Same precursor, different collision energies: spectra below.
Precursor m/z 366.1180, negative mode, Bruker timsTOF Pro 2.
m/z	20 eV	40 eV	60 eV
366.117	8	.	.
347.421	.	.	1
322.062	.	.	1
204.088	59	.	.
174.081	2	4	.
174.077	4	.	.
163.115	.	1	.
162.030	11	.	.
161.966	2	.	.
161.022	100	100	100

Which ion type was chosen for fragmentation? [M-H]-
Assign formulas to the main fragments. 204.088 C9H10N5O-, 161.022 C7H4F3O-
Neutral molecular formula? C16H16F3N5O2
Structural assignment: Cc1cc(NCC(O)COc2cccc(C(F)(F)F)c2)n2ncnc2n1
Which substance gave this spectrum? 1-({5-methyl-[1,2,4]triazolo[1,5-a]pyrimidin-7-yl}amino)-3-[3-(trifluoromethyl)phenoxy]propan-2-ol
